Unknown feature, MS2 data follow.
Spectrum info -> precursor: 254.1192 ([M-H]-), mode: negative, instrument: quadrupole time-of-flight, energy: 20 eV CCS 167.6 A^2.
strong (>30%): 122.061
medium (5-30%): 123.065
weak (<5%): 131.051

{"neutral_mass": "255.1259", "formula": "C16H17NO2", "groups": "amide, phenol, benzene ring", "smiles": "Cc1ccc(CC(=O)Nc2ccc(C)cc2O)cc1"}
